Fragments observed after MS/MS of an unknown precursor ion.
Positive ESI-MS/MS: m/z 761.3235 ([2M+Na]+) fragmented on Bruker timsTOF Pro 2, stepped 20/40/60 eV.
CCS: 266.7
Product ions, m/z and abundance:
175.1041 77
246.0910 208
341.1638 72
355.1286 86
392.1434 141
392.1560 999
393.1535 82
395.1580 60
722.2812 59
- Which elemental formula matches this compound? C18H22F3N3O2
- In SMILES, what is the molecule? CC(C)(C)c1ccc(OCCNC(=O)Cn2ccc(C(F)(F)F)n2)cc1
